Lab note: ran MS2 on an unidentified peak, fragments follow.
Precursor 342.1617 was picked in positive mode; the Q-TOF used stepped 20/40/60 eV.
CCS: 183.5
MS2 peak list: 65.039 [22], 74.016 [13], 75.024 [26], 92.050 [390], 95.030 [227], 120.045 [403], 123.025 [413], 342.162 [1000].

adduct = [M+H]+
formula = C19H20FN3O2
smiles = Cc1cncc(C(=O)N2CCCN(C(=O)c3cccc(F)c3)CC2)c1
name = 1-(3-fluorobenzoyl)-4-(5-methylpyridine-3-carbonyl)-1,4-diazepane
